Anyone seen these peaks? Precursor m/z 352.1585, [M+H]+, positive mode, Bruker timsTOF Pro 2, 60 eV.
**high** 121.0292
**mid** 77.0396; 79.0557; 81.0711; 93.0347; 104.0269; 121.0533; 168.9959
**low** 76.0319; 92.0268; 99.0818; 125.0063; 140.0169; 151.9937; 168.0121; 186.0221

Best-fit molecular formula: C18H25NO4S. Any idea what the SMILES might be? O=C(NCC1(CCO)CC1)c1ccc(S(=O)(=O)C2CCCC2)cc1.
